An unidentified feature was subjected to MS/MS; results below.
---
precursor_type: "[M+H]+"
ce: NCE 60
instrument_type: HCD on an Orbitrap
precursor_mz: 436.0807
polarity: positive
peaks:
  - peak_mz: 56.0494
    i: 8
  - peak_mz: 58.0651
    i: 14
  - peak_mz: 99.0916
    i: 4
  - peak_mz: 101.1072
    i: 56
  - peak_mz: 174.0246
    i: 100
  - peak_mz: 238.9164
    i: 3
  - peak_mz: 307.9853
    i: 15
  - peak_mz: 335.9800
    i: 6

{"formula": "C18H22BrN5OS", "smiles": "Oc1c(C(c2cccc(Br)c2)N2CCN(C)CC2)sc2nc(CC)nn12"}
